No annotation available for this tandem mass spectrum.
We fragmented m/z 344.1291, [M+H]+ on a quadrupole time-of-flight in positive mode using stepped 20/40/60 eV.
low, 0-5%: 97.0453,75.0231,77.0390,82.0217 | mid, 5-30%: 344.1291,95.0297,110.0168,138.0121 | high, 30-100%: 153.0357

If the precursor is [M+H]+, then M = 344.1291 - 1.0073 = 343.1218 Da.
The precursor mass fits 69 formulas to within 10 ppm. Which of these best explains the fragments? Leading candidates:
C17H20F3NOS +0.2 ppm, 100%
C19H18FNO4 -0.5 ppm, 100%
C16H19F2NO5 -3.8 ppm, 100%
C12H15F2N7O3 +4.0 ppm, 100%
C10H17F4N7S +4.7 ppm, 100%
Product-ion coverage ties C19H18FNO4 with C16H19F2NO5; formula assigned as C19H18FNO4 (-0.5 ppm, RDBE 11).
My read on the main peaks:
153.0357 C8H6FO2+, loss of C11H13NO2
138.0121 C7H3FO2+, loss of C12H16NO2
110.0168 C6H3FO+, loss of C13H16NO3
97.0453 C6H6F+, loss of C13H13NO4
95.0297 C6H4F+, loss of C13H15NO4
Matched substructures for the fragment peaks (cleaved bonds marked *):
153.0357 *C(=O)c1cc(F)ccc1OC
138.0121 *Oc1ccc(F)cc1C(*)=O
110.0168 *Oc1ccc(F)cc1*
97.0453 *c1ccc(F)cc1*
These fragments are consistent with rac-(3R,4R)-1-(5-fluoro-2-methoxybenzoyl)-4-phenylpyrrolidine-3-carboxylic acid, C19H18FNO4 (COc1ccc(F)cc1C(=O)N1CC(C(=O)O)C(c2ccccc2)C1).
